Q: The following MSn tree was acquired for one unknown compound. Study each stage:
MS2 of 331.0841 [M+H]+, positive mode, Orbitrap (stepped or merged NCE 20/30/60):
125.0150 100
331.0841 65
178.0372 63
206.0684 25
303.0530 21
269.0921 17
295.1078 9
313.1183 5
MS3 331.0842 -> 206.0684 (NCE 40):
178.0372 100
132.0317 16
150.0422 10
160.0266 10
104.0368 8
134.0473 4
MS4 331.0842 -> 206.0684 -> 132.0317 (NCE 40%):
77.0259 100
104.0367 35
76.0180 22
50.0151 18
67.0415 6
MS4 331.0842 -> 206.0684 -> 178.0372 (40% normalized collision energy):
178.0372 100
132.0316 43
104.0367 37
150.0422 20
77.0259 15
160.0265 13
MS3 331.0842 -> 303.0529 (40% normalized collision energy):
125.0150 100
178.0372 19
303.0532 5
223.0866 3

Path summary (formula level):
C17H16ClN2O3+ -(C7H6Cl)-> C10H10N2O3+ -(C3H6O2)-> C7H4N2O+
C17H16ClN2O3+ -(C7H6Cl)-> C10H10N2O3+ -(C2H4)-> C8H6N2O3+
C17H16ClN2O3+ -(C2H4)-> C15H12ClN2O3+
1. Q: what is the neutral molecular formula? C17H15ClN2O3
2. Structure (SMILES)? CCOC(=O)c1cn2cccc(OCc3ccc(Cl)cc3)c2n1
